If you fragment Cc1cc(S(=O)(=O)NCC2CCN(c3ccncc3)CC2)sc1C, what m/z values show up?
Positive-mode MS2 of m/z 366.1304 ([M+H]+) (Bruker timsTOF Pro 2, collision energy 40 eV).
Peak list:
**ABUNDANT [above 30% of base peak]** 366.1313 [C17H24N3O2S2+]
**LESS ABUNDANT [5-30%]** 95.0611 [C5H7N2+]; 107.0621; 108.0690 [C6H8N2+]; 120.0699 [C7H8N2+]; 121.0765 [C7H9N2+]; 161.1085 [C10H13N2+]; 162.1152 [C10H14N2+]; 190.1346 [C11H16N3+]
**LOW ABUNDANCE [below 5%]** 93.0581 [C6H7N+]; 94.0552; 119.0619 [C7H7N2+]; 123.0924 [C7H11N2+]; 133.0773 [C8H9N2+]; 147.0928 [C9H11N2+]; 173.1083 [C11H13N2+]; 174.9891 [C6H7O2S2+]; 175.1240 [C11H15N2+]
CCS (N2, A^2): 188.9
